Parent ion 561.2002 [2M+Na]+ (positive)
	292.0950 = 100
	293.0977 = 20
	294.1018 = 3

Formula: C16H15NO3
Fragments: 292.0950 C16H15NNaO3+
Rdbe: 10
Instrument: Bruker timsTOF Pro 2
Collision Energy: 20 eV
Ccs: 232.2
